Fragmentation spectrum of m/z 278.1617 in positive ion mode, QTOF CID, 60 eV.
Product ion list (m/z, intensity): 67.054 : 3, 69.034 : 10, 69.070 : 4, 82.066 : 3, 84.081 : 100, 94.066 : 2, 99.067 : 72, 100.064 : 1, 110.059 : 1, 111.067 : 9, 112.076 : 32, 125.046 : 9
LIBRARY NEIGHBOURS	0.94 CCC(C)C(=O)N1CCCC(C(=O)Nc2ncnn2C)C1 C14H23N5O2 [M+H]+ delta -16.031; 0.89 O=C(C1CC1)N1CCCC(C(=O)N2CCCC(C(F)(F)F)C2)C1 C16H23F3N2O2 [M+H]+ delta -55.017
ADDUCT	[M+H]+
CANDIDATE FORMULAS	C13H19N5O2 (+2.0 ppm), C10H20FN5O3 (-2.1 ppm), C8H20ClN9 (+5.1 ppm), C8H19F4N5O (+6.7 ppm); 8 CHNOPSFCl formulas within 10 ppm
FORMULA	C13H19N5O2
FRAGMENTS	112.076 C6H10NO+, 99.067 C3H7N4+, 84.081 C5H10N+
SMILES	C1(C(=O)Nc2ncnn2C)CCCN(C(=O)C2CC2)C1
NAME	1-cyclopropanecarbonyl-N-(1-methyl-1H-1,2,4-triazol-5-yl)piperidine-3-carboxamide
